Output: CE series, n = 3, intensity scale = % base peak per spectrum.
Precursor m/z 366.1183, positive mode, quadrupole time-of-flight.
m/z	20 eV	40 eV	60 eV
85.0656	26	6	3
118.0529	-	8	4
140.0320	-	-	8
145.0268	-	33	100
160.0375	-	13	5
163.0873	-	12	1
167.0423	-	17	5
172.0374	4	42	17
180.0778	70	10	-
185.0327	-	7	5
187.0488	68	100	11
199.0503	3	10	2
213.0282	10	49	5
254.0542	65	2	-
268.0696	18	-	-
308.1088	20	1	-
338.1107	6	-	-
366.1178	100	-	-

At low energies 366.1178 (C16H15F3N5O2+) dominates the spectrum; 145.0268 (C7H4F3+) does so at high energies.
adduct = [M+H]+
formula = C16H14F3N5O2
smiles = CC1(Cn2cc(-c3nc(-c4cccc(C(F)(F)F)c4)no3)nn2)COC1
